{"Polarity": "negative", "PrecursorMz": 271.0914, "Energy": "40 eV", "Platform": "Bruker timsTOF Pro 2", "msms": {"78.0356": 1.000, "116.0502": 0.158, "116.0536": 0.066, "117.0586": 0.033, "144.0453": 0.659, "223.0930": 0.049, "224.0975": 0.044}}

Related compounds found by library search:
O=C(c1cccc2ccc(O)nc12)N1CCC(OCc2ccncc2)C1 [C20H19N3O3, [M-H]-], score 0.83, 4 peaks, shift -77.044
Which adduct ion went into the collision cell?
[M-H]-
Theoretical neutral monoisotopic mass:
272.0983
Give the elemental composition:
C15H16N2OS
Can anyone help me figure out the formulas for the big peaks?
224.0975 C14H12N2O-, 144.0453 C9H6NO-, 117.0586 C8H7N-, 116.0502 C8H6N-, 78.0356 C5H4N-
Please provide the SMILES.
CSCc1cccc(CNC(=O)c2ccncc2)c1
